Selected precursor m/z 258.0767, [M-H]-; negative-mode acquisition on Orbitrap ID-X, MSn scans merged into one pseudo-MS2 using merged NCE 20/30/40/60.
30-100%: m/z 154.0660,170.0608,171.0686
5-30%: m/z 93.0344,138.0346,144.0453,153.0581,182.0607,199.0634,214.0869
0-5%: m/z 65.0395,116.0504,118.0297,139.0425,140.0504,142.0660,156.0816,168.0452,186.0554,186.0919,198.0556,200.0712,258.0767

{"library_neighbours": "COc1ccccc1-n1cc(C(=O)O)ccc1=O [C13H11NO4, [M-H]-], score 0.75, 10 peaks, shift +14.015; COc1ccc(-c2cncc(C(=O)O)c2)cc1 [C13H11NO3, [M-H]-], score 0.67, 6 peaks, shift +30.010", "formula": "C14H13NO4", "fragments": "199.0634 C12H9NO2-; 171.0686 C11H9NO-; 170.0608 C11H8NO-; 154.0660 C11H8N-; 153.0581 C11H7N-", "smiles": "COc1ccc(C)cc1-n1cc(C(=O)O)ccc1=O", "name": "1-(2-methoxy-5-methylphenyl)-6-oxo-1,6-dihydropyridine-3-carboxylic acid"}
